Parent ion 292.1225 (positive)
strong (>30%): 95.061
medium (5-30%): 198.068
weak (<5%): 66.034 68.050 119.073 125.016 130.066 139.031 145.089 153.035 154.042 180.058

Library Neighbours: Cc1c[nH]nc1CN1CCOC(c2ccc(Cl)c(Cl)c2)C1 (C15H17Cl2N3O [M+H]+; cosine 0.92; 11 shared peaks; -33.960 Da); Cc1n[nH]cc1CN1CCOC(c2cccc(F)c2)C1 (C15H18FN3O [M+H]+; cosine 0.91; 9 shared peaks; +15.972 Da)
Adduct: [M+H]+
Neutral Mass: 291.1138
Candidate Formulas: C7H16F3N5O4 (-0.7 ppm), C14H23Cl2NO (-1.5 ppm), C15H18ClN3O (+4.8 ppm); 26 CHNOPSFCl formulas within 10 ppm
Formula: C15H18ClN3O
Groups: tertiary amine; benzene ring; morpholine; pyrazole; aryl chloride
Smiles: Cc1n[nH]cc1CN1CCOC(c2ccc(Cl)cc2)C1
Name: (2R)-2-(4-chlorophenyl)-4-[(3-methyl-1H-pyrazol-4-yl)methyl]morpholine
Instrument: Bruker timsTOF Pro 2
Collision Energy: 40 eV
Ccs: 173.8
